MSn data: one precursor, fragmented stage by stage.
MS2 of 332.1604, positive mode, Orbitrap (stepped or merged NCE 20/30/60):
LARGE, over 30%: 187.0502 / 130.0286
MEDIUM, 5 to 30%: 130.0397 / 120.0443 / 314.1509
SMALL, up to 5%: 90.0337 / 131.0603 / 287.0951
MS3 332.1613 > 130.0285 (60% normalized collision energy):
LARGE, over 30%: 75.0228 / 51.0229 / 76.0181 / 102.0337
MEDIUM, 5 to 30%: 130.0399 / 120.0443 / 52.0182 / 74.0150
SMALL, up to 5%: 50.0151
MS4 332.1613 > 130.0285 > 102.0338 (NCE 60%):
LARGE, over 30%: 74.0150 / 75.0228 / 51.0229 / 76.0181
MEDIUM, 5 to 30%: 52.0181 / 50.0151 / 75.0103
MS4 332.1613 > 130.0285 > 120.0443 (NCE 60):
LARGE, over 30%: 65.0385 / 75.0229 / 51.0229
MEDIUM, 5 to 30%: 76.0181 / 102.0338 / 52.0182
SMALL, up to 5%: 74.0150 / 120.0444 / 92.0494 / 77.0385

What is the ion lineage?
C17H22N3O4+ -(C9H18N2O3)-> C8H4NO+ -(CO)-> C7H4N+
{"adduct": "[M+H]+", "formula": "C17H21N3O4", "smiles": "COCC1(O)CCN(C(=O)c2ccccc2-c2nc(C)no2)CC1"}
